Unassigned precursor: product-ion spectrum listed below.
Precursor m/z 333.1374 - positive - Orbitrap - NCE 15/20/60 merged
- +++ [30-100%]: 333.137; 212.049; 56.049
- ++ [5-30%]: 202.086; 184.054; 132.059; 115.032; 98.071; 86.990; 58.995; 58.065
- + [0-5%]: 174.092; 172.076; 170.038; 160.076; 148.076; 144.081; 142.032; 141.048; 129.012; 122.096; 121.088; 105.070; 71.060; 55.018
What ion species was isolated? [M+H]+. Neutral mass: 332.1307. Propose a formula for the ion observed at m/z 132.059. C4H10N3S+. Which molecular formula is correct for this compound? C16H20N4O2S. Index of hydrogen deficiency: 9. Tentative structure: C(C)(C)=NNC1=NC(=O)C(CC(=O)Nc2cc(C)cc(C)c2)S1.
